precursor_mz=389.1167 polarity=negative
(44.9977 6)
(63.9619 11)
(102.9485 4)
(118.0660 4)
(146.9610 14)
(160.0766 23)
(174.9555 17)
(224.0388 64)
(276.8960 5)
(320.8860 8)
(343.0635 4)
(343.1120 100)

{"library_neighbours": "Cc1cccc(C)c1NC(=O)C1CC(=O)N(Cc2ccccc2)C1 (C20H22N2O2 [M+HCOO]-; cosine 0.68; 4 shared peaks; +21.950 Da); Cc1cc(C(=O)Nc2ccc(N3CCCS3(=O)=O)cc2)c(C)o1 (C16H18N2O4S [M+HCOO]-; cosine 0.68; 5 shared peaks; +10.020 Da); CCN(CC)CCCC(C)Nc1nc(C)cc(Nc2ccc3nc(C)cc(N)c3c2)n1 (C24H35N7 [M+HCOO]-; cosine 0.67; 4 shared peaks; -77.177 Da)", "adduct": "[M+HCOO]-", "formula": "C18H20N2O3S", "groups": "amide, sulfonamide, benzene ring", "smiles": "CC(=O)N1CCc2cc(S(=O)(=O)NC(C)c3ccccc3)ccc21", "name": "1-acetyl-N-(1-phenylethyl)-5-indolinesulfonamide", "instrument": "Orbitrap ID-X", "collision_energy": "merged NCE 15/20/60"}
